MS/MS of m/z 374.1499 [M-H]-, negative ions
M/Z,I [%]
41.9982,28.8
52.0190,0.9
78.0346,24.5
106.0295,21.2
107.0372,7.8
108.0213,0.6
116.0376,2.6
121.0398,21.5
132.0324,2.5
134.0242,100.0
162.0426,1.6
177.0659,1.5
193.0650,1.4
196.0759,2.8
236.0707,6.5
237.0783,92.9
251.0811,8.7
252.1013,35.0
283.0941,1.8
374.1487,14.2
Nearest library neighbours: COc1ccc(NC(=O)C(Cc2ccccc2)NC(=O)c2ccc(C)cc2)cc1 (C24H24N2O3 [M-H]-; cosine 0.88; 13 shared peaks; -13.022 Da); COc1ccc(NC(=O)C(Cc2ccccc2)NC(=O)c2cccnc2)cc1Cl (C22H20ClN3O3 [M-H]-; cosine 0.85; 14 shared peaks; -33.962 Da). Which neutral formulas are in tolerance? C17H22ClN7O (-0.7 ppm), C18H25F3NO2P (-0.9 ppm), C22H21N3O3 (-3.0 ppm), C19H31Cl2NS (+4.7 ppm); 42 CHNOPSFCl formulas within 5 ppm. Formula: C22H21N3O3. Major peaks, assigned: 252.1013 C16H14NO2-, 237.0783 C15H11NO2-, 134.0242 C7H4NO2-, 78.0346 C5H4N-, 41.9982 CNO-. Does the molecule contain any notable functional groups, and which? amide; methoxy; benzene ring; pyridine. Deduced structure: COc1ccc(NC(=O)C(Cc2ccccc2)NC(=O)c2cccnc2)cc1. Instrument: Orbitrap ID-X, MSn scans merged into one pseudo-MS2. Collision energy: merged NCE 20/30/40/60.
